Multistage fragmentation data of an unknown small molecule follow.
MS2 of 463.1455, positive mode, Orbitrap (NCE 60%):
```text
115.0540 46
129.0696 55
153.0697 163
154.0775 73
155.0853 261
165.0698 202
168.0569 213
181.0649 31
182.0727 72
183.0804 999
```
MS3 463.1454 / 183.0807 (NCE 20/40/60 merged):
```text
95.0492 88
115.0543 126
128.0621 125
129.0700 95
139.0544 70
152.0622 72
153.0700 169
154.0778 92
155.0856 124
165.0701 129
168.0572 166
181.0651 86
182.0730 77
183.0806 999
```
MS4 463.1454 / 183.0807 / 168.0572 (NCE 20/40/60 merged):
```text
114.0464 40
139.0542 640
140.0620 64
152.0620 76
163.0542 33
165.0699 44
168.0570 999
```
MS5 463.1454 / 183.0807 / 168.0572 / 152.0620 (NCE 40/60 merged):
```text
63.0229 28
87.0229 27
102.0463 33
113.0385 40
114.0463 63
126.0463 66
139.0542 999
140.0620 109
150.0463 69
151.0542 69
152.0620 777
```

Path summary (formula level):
C21H21F6N2O3+, minus C8H10F6N2O2 gives C13H11O+, minus CH3 gives C12H8O+, minus O gives C12H8+
In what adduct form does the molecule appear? [M+H]+. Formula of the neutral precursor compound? C21H20F6N2O3. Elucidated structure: O(C(=O)N1CCN(Cc2cccc(Oc3ccccc3)c2)CC1)C(C(F)(F)F)C(F)(F)F.
